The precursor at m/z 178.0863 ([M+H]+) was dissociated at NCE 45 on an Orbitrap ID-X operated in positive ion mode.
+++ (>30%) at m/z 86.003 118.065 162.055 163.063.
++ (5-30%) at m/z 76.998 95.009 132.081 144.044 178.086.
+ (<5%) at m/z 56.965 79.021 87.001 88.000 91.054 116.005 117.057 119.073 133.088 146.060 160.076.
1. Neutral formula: C10H11NO2
2. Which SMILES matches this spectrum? CN1CCc2cc(C(=O)O)ccc21
